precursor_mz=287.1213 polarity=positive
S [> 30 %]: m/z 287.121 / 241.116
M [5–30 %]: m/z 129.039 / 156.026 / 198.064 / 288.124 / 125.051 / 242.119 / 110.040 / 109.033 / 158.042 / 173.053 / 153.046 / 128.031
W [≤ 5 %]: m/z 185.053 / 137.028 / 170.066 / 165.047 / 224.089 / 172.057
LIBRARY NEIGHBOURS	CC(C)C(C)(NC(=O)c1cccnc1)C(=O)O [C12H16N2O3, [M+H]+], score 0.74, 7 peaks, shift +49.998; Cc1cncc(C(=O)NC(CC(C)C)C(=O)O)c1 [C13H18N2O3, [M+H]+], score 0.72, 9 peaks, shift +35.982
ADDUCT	[M+H]+
FORMULA	C13H16F2N2O3
PRECURSOR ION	C13H17F2N2O3+
NEUTRAL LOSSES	CH2O2 (formic acid (or H2O + CO)) to 241.116
SMILES	CC(C)(C)C(NC(=O)c1ccc(C(F)F)nc1)C(=O)O
INSTRUMENT	Bruker timsTOF Pro 2
COLLISION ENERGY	20/40/60 eV combined
